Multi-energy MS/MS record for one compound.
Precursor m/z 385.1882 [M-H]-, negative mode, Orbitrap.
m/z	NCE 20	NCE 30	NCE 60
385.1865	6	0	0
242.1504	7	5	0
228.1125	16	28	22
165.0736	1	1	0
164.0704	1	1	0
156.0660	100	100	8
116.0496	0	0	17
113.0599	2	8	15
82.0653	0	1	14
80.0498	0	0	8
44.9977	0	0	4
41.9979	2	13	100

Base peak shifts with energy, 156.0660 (C7H10NO3-) first, then 41.9979 (CNO-) at the top of the ramp.
Major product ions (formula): 156.0660 C7H10NO3-, 41.9979 CNO-. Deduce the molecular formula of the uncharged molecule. C20H26N4O4. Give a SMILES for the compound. CCC(C)C(NC(=O)N1CCN(C(=O)c2cc3ccccc3[nH]2)CC1)C(=O)O.
